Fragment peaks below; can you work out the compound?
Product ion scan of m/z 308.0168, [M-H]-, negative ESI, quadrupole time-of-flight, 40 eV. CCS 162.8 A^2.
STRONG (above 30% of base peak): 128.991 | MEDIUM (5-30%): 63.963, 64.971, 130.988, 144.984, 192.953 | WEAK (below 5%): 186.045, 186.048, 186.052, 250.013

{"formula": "C11H13ClFNO4S", "smiles": "C(C(=O)O)N(CCC)S(=O)(=O)c1cc(F)ccc1Cl"}
